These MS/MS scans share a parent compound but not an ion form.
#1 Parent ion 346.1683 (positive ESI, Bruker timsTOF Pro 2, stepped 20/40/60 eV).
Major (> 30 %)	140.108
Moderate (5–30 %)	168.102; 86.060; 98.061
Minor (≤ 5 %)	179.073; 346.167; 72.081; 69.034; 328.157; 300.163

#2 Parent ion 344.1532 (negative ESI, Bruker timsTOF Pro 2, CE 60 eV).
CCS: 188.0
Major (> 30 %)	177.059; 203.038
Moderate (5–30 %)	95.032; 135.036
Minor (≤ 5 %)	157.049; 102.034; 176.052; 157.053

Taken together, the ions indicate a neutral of 345.1610 from 346.1683 as [M+H]+, 345.1605 from 344.1532 as [M-H]-.
Proposed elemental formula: C17H20FN5O2. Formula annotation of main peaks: from the [M+H]+ precursor, 179.073 C8H8FN4+; 168.102 C9H14NO2+; 140.108 C8H14NO+; 98.061 C5H8NO+; 86.060 C4H8NO+. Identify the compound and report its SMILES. CC(C)C(C(=O)Nc1nc(-c2ccccc2F)n[nH]1)N1CCCC1=O.
